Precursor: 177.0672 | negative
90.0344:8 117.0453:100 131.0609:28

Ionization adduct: [M-H]-. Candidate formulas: C9H10N2O2 (+1.4 ppm). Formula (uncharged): C9H10N2O2. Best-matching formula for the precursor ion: C9H9N2O2-. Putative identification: 5,6,7,8-tetrahydroquinazoline-6-carboxylic acid. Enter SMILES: O=C(O)C1CCc2ncncc2C1. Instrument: Orbitrap ID-X. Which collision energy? NCE 60.
